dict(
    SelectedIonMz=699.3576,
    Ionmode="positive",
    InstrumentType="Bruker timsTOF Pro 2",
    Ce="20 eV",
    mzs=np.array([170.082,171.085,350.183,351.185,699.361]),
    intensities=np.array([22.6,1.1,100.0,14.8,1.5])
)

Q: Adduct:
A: [2M+H]+
Q: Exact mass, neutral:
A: 349.1750
Q: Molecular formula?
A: C16H23N5O4
Q: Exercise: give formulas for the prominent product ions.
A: 350.183 C16H24N5O4+; 170.082 C8H12NO3+
Q: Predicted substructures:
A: amide; lactam; alcohol; piperazine; pyrazole
Q: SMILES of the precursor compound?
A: Cn1cc(N2CCN(C(=O)CN3CCCCC(O)C3=O)CC2=O)cn1
